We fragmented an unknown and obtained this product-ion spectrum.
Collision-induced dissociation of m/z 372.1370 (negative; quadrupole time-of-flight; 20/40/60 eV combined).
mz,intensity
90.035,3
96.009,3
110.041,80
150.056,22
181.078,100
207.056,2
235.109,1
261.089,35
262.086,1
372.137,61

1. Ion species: [M-H]-
2. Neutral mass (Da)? 373.1438
3. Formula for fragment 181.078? C9H10FN2O-
4. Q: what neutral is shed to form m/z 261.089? C6H6FN
5. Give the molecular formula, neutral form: C19H20FN3O4
6. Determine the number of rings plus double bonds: 11
7. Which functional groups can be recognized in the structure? amide, imide, benzene ring, aryl fluoride
8. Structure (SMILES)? CN(CC(=O)Nc1cccc(F)c1)C(=O)CN1C(=O)C2CC=CCC2C1=O
